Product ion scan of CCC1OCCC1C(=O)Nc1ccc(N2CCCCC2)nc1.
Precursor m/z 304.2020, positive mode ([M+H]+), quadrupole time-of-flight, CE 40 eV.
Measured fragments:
strong (>30%) | 204.1136
medium (5-30%) | 148.0509	176.1187	202.0979	302.1869	304.2024
weak (<5%) | 178.1341
CCS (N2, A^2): 181.7
